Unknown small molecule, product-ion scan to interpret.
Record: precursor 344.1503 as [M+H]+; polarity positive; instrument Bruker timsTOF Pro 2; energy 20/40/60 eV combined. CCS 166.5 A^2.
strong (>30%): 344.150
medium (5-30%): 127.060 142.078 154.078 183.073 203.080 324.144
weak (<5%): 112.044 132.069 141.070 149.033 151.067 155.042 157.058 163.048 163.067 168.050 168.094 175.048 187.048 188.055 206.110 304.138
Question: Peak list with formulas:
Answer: 324.144 C15H17F3N5+; 203.080 C9H10F3N2+; 183.073 C9H9F2N2+
Question: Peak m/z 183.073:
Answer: C9H9F2N2+
Question: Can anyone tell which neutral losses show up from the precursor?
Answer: FH (hydrogen fluoride) to 324.144
Question: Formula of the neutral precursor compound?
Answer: C15H17F4N5
Question: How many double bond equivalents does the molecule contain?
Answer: 8
Question: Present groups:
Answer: aniline nitrogen; piperidine; imidazole; pyrimidine; trifluoromethyl; aryl fluoride
Question: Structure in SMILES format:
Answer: CCc1ncnc(N2CCC(c3ncc(C(F)(F)F)[nH]3)CC2)c1F
